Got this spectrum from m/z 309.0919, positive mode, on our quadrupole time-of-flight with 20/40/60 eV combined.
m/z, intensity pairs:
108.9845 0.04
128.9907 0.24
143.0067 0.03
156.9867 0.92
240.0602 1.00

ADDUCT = [M+H]+
FORMULA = C14H14ClFN4O
FRAGMENTS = 240.0602 C12H12ClFNO+; 156.9867 C7H3ClFO+; 128.9907 C6H3ClF+; 108.9845 C6H2Cl+
NAME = 1-{[(2S)-1-(2-chloro-4-fluorobenzoyl)pyrrolidin-2-yl]methyl}-1H-1,2,3-triazole
SMILES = O=C(c1ccc(F)cc1Cl)N1CCCC1Cn1ccnn1
